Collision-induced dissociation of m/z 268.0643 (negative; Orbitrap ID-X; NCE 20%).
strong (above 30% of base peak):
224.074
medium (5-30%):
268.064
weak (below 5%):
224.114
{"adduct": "[M-H]-", "neutral_mass": "269.0722", "candidate_formulas": "C15H12ClN3 (-1.5 ppm), C9H13F2NO6 (+1.8 ppm), C12H15NO4S (-2.2 ppm), C10H9F2N5O2 (-3.2 ppm); 8 CHNOPSFCl formulas within 5 ppm", "formula": "C12H15NO4S", "fragments": "224.074 C11H14NO2S-", "smiles": "O=C(O)c1ccc(C(=O)NCC2CCCOC2)s1"}
